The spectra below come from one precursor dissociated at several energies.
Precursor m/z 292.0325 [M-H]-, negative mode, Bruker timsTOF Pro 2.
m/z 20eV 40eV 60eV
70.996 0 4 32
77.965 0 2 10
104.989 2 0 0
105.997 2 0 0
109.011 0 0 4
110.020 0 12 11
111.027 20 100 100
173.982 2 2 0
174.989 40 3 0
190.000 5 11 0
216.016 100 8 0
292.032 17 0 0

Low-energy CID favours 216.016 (C8H10NO2S2-), whereas high-energy CID favours 111.027 (C6H7S-).
{"fragments": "216.016 C8H10NO2S2-, 190.000 C6H8NO2S2-, 174.989 C6H7O2S2-, 111.027 C6H7S-, 110.020 C6H6S-", "formula": "C10H15NO5S2", "smiles": "COCC(NS(=O)(=O)c1sc(C)cc1C)C(=O)O"}
